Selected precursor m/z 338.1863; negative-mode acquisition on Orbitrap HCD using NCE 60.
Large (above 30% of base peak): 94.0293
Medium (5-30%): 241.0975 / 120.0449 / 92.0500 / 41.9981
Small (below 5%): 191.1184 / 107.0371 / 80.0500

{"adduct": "[M-H]-", "fragments": "241.0975 C14H13N2O2-; 120.0449 C7H6NO-; 94.0293 C5H4NO-; 92.0500 C6H6N-; 80.0500 C5H6N-; 41.9981 CNO-", "formula": "C20H25N3O2", "rdbe": "10", "groups": "amide; tertiary amine; benzene ring; pyridine; pyrrolidine", "smiles": "CCc1ccc(NC(=O)c2ccc(=O)n(CCN3CCCC3)c2)cc1", "name": "N-(4-ETHYLPHENYL)-6-OXO-1-[2-(PYRROLIDIN-1-YL)ETHYL]-1,6-DIHYDROPYRIDINE-3-CARBOXAMIDE"}
